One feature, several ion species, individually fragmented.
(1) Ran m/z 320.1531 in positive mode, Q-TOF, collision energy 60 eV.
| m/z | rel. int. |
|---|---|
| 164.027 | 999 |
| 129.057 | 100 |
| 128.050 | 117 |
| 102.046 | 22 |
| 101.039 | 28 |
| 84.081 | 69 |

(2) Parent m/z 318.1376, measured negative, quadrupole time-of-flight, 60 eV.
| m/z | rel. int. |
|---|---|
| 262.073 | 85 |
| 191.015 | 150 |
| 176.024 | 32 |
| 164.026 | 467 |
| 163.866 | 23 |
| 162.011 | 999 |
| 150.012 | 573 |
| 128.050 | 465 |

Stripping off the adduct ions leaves 319.1458 from 320.1531 as [M+H]+; 319.1449 from 318.1376 as [M-H]-.
formula: C17H22ClN3O
fragments: from the [M-H]- precursor, 262.073 C13H13ClN3O-, 191.015 C10H6ClNO-, 162.011 C9H5ClN-, 150.012 C8H5ClN-, 128.050 C9H6N-
smiles: C1CCC(N(C)C)C1NC(=O)Cc1c[nH]c2ccc(Cl)cc12
name: 2-(5-chloro-1H-indol-3-yl)-N-[(1R,2R)-2-(dimethylamino)cyclopentyl]acetamide
